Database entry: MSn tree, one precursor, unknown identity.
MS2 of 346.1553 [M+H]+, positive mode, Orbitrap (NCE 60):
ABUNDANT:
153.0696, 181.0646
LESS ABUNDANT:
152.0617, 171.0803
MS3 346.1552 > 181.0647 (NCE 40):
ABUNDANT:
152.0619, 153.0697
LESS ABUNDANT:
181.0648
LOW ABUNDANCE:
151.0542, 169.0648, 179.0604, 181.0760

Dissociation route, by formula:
C21H20N3O2+ -(C8H11N3O)-> C13H9O+
From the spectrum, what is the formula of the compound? C21H19N3O2. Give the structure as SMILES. O=C(c1ccc(-c2ccccc2)cc1)N1CC(c2nc(C3CC3)no2)C1.
